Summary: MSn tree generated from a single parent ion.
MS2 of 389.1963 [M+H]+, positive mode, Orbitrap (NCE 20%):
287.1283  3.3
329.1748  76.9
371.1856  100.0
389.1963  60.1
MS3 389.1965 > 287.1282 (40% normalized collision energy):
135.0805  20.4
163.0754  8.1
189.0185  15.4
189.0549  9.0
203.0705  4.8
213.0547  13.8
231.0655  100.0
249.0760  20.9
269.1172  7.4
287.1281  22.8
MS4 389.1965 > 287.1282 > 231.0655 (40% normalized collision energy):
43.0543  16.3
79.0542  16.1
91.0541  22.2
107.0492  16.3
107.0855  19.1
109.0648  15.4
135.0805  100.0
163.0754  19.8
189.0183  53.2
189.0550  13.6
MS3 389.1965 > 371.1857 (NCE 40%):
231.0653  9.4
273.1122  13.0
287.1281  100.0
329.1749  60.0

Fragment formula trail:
C22H29O6+ -(C5H10O2)-> C17H19O4+ -(C4H8)-> C13H11O4+
C22H29O6+ -(H2O)-> C22H27O5+
formula	C22H28O6
smiles	CCCC(CC(=O)O)c1c2c(c(O)c3c1OC(C)C(C)C3=O)C=CC(C)(C)O2
name	Isoapetalic acid
